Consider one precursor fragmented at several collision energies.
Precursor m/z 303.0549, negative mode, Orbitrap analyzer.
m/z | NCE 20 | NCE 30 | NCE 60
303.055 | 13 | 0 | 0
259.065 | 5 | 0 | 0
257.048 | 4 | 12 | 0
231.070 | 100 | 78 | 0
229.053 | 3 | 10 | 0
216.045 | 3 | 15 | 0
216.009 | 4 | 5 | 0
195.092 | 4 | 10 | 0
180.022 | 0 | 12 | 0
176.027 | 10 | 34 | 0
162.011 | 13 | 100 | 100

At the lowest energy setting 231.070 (C13H12ClN2-) is the base peak; at the highest, 162.011 (C9H5ClN-) is.
adduct	[M-H]-
fragments	257.048 C14H10ClN2O-, 231.070 C13H12ClN2-, 229.053 C13H10ClN2-, 195.092 C13H11N2-, 162.011 C9H5ClN-
formula	C15H13ClN2O3
smiles	O=C(O)CN(C(=O)c1ccnc2cc(Cl)ccc12)C1CC1
